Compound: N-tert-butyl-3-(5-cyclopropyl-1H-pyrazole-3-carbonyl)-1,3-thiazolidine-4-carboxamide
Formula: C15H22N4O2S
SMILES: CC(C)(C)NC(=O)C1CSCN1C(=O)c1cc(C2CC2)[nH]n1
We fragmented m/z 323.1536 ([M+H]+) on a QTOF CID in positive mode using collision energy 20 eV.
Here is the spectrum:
s (above 30% of base peak): m/z 135.056 [C7H7N2O+] 222.070 [C10H12N3OS+] 250.065 [C11H12N3O2S+]
m (5-30%): m/z 224.067
w (below 5%): m/z 193.043 [C9H9N2OS+] 252.063 323.152 [C15H23N4O2S+]
